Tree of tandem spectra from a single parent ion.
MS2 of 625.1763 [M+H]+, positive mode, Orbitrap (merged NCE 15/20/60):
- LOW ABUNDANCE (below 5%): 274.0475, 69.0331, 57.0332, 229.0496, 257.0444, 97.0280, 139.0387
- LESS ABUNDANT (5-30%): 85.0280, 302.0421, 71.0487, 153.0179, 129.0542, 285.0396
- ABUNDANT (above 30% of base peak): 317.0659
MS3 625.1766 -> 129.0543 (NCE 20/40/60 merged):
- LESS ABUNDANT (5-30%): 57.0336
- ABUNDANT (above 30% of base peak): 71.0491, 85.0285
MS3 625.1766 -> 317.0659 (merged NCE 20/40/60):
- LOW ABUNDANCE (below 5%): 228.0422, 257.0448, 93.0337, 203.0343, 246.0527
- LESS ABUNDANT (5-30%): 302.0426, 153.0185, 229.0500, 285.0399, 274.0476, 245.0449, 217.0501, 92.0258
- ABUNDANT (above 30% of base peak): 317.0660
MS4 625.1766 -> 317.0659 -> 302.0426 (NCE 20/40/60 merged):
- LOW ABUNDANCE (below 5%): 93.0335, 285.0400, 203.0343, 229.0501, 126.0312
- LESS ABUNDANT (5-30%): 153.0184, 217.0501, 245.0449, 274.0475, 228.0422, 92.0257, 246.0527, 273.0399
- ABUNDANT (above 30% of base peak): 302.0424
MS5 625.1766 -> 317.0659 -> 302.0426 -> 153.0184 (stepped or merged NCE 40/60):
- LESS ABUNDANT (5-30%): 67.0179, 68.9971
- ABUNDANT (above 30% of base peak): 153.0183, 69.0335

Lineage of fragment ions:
C28H33O16+ -(C22H24O13)-> C6H9O3+
C28H33O16+ -(C12H20O9)-> C16H13O7+ -(CH3)-> C15H10O7+ -(C8H5O3)-> C7H5O4+
1. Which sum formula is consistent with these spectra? C28H32O16
2. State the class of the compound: Flavonoids / Flavonoid glycosides
3. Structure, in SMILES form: COc1cc(-c2oc3cc(O)cc(O)c3c(=O)c2OC2OC(CO)C(O)C(O)C2OC2OC(C)C(O)C(O)C2O)ccc1O
4. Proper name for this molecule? Isorhamnetin 3-neohesperidoside
5. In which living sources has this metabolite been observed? Calendula officinalis, Zea mays
